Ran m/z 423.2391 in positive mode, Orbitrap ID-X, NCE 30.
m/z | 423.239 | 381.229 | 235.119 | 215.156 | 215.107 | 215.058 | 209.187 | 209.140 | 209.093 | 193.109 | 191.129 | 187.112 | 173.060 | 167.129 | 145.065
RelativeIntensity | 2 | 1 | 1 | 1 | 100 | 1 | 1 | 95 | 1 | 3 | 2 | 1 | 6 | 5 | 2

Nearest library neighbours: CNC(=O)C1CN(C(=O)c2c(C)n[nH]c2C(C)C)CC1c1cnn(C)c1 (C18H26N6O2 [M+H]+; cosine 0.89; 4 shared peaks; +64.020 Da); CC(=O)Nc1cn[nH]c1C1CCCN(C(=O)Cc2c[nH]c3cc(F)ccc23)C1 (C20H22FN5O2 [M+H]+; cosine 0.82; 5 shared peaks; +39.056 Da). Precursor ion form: [M+H]+. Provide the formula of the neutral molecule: C24H30N4O3. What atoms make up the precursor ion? C24H31N4O3+. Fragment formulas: 215.107 C14H15O2+, 209.140 C10H17N4O+, 173.060 C11H9O2+, 167.129 C8H15N4+. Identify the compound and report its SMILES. CC(=O)Nc1cn[nH]c1C1CCCN(C(=O)Cc2coc3cc(C)c(C(C)C)cc23)C1.
